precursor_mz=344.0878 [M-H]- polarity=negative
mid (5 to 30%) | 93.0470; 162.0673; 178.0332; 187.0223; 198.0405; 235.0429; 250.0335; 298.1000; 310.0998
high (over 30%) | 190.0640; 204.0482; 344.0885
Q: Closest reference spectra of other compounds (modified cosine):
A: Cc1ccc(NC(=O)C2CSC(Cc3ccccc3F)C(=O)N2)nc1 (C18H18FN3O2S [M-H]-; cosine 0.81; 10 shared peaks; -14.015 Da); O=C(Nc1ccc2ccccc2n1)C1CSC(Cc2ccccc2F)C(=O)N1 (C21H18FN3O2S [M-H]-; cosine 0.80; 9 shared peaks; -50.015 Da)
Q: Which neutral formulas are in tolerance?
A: C10H16N7O5P (+0.1 ppm), C17H16FN3O2S (+1.0 ppm), C12H11F4N7O (-3.0 ppm), C15H15F4N3S (+8.1 ppm); 81 CHNOPSFCl formulas within 10 ppm
Q: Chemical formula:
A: C17H16FN3O2S
Q: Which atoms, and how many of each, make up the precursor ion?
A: C17H15FN3O2S-
Q: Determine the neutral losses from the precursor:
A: H2S (hydrogen sulfide) to 310.0998
Q: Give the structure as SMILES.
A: O=C(Nc1ccccn1)C1CSC(Cc2ccccc2F)C(=O)N1
Q: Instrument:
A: Bruker timsTOF Pro 2
Q: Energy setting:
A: 20 eV
Q: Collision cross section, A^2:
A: 183.3
